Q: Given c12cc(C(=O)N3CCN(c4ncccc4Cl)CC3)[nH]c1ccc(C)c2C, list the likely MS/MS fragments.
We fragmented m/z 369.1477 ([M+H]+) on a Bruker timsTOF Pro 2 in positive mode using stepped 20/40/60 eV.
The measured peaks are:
172.077:1.000[C11H10NO+] 224.059:0.402[C10H11ClN3O+] 117.071:0.359 155.038:0.240[C7H8ClN2+] 144.082:0.217[C10H10N+] 198.080:0.194[C9H13ClN3+] 369.148:0.106[C20H22ClN4O+] 182.049:0.050[C8H9ClN3+] 115.055:0.021[C9H7+]
